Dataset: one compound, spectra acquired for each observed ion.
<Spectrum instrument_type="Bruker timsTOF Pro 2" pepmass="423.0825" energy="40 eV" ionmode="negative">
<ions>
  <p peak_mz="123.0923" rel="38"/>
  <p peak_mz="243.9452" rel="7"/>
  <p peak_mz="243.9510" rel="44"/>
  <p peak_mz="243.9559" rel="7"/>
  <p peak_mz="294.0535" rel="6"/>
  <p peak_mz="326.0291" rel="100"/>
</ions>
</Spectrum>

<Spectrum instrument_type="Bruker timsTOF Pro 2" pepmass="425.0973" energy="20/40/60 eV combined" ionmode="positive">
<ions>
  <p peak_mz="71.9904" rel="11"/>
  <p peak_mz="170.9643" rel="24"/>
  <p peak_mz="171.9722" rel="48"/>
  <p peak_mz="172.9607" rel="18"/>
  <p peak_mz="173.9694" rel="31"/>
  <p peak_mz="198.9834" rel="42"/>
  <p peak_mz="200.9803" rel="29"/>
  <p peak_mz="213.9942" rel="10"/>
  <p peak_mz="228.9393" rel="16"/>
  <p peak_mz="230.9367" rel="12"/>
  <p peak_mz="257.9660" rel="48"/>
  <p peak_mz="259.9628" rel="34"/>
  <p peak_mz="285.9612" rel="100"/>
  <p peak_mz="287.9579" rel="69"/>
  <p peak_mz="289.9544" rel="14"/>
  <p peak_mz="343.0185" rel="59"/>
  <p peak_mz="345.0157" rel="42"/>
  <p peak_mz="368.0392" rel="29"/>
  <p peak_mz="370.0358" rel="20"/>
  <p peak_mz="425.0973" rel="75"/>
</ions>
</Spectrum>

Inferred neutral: 424.0898 from 423.0825 as [M-H]-; 424.0900 from 425.0973 as [M+H]+
Predicted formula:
C19H22Cl2N4OS
Major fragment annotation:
from the [M+H]+ precursor, 368.0392 C16H16Cl2N3OS+; 343.0185 C13H13Cl2N4OS+; 285.9612 C10H6Cl2N3OS+; 257.9660 C9H6Cl2N3S+; 228.9393 C8H3Cl2N2S+
Inferred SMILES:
O=C(CSc1nnc(-c2ccc(Cl)cc2Cl)n1C1CCCCC1)NC1CC1
